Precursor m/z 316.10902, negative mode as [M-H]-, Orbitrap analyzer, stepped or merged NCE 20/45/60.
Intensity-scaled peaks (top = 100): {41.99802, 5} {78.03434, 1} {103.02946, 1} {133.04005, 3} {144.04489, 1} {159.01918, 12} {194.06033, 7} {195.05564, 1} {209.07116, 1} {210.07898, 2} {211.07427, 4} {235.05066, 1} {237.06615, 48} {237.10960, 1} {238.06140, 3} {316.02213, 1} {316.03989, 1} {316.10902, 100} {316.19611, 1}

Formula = C19H15N3O2
Smiles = O=C(Nc1ccc(NC(=O)c2cccnc2)cc1)c1ccccc1
